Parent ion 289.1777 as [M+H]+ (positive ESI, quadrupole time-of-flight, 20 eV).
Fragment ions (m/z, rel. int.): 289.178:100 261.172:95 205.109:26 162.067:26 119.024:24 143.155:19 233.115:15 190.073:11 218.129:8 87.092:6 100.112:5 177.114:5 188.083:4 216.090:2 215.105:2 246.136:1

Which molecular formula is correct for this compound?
C14H20N6O
Annotated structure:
CCC(C)N1CCN(C(=O)c2ccc3[nH]nnc3n2)CC1
Best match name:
1-(butan-2-yl)-4-{1H-[1,2,3]triazolo[4,5-b]pyridine-5-carbonyl}piperazine
